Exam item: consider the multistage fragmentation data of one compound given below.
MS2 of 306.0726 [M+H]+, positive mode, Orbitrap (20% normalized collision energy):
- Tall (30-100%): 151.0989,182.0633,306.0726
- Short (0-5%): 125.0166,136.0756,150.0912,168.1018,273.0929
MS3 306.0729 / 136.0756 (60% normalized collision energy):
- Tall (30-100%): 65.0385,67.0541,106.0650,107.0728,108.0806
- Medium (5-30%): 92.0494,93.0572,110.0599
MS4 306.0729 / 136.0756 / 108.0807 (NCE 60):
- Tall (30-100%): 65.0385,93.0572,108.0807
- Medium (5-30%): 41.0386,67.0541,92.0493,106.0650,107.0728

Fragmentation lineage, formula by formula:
C14H16N3OS2+, minus C6H6N2S2 gives C8H10NO+, minus CO gives C7H10N+
formula	C14H15N3OS2
smiles	COc1c(C)cnc(CSc2nc3sccc3[nH]2)c1C
